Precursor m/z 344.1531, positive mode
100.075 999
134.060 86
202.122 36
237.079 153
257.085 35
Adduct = [M+H]+
Candidate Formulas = C13H26FNO6S (-1.9 ppm), C17H21N5OS (-2.5 ppm), C18H22N3O2P (+2.5 ppm), C17H27ClNO2P (-2.8 ppm), C9H23ClFN9S (-3.3 ppm); 24 CHNOPSFCl formulas within 5 ppm
Formula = C17H21N5OS
Precursor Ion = C17H22N5OS+
Smiles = c1(CN2CCOCC2)nnc2sc(C(CC)c3ccccc3)nn12
Instrument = Orbitrap ID-X
Collision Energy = NCE 30%
